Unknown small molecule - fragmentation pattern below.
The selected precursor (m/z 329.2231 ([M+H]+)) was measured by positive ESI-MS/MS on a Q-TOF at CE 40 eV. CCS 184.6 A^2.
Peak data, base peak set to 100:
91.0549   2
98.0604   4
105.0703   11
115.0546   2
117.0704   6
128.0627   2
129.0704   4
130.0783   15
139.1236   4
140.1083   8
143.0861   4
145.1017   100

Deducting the [M+H]+ adduct from the precursor gives 329.2231 - 1.0073 = 328.2158 Da.
Q: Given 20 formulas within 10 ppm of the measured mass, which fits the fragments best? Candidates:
C20H28N2O2 +2.3 ppm, 95%
C13H25FN8O +7.0 ppm, 89%
C15H26F2N6 -8.8 ppm, 86%
C25H28 -10.0 ppm, 90%
C20H28N2O2 explains m/z 139.1236 as C8H15N2+, a fragment for which C25H28 has no subformula.
Since C20H28N2O2 explains more fragment intensity than any rival, it was chosen (+2.3 ppm, RDBE 8).
Diagnostic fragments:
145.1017 C11H13+, loss of C9H16N2O2
143.0861 C11H11+, loss of C9H18N2O2
140.1083 C8H14NO+, loss of C12H15NO
139.1236 C8H15N2+, loss of C12H14O2
130.0783 C10H10+, loss of C10H19N2O2
117.0704 C9H9+, loss of C11H20N2O2
105.0703 C8H9+, loss of C12H20N2O2
Substructure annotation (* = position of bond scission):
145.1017 *C1(c2cc(C)cc(C)c2)CC1
143.0861 *C1(c2cc(C)cc(C)c2)CC1
140.1083 *CC(C)CN1CCCC1=O
105.0703 *c1cc(C)cc(C)c1
We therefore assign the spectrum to C1CCN(CC(C)CNC(=O)C2(c3cc(C)cc(C)c3)CC2)C1=O, a compound of formula C20H28N2O2.
